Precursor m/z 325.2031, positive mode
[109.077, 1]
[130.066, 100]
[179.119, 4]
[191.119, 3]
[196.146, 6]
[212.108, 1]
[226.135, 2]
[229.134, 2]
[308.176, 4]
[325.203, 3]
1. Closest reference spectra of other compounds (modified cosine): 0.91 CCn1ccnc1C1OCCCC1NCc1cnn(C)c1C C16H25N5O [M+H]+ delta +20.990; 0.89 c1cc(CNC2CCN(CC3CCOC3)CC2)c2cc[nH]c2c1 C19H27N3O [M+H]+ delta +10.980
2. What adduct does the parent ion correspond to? [M+H]+
3. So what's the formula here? C19H24N4O
4. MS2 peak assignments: 308.176 C19H22N3O+; 196.146 C10H18N3O+; 179.119 C10H15N2O+; 130.066 C9H8N+
5. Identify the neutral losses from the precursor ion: H3N (ammonia) to 308.176
6. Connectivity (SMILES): CCn1cc(C2OCCCC2NCc2cccc3cc[nH]c23)cn1
7. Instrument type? Bruker timsTOF Pro 2
8. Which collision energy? 20 eV
9. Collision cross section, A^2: 178.3
